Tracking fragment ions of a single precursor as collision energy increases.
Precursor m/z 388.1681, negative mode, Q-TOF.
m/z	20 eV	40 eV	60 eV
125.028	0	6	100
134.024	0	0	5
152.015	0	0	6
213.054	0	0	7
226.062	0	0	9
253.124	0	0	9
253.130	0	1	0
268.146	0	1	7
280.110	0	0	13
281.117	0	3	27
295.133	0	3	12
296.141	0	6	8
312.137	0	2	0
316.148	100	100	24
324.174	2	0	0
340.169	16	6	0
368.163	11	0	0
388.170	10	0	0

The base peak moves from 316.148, C17H19FN3O2-, at the lowest energy to 125.028, C6H4FNO-, at the highest.
Adduct	[M-H]-
Fragments	368.163 C20H22N3O4-, 316.148 C17H19FN3O2-, 280.110 C16H14N3O2-, 125.028 C6H4FNO-
Formula	C20H24FN3O4
Smiles	CC(Oc1ccc(NC(=O)c2cn(C)nc2C2CCCCC2)cc1F)C(=O)O
